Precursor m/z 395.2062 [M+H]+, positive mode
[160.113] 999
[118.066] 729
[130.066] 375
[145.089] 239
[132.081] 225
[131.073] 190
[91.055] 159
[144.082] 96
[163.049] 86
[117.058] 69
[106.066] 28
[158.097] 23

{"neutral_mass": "394.1980", "formula": "C20H25F3N4O", "smiles": "C(=O)(CCN1c2ccccc2CCC1C)N(C)Cc1cn(C)nc1C(F)(F)F", "instrument": "Bruker timsTOF Pro 2", "collision_energy": "60 eV", "ccs": "188.5"}
